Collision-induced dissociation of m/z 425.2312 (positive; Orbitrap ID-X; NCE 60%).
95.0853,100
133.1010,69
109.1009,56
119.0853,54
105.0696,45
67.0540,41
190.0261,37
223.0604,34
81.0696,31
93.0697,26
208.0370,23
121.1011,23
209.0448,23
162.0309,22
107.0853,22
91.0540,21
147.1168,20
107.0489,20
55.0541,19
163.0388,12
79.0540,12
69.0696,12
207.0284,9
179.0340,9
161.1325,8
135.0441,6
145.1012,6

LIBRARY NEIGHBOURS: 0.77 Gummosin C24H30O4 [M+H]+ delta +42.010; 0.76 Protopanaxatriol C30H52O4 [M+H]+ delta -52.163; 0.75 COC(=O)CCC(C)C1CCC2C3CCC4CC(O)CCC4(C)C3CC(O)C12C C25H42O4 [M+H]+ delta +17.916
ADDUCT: [M+H-H2O]+
FORMULA: C26H34O6
SMILES: COc1cc2ccc(=O)oc2c(OC)c1OCC1C(C)=CCC2C(C)(C)C(O)CCC12C
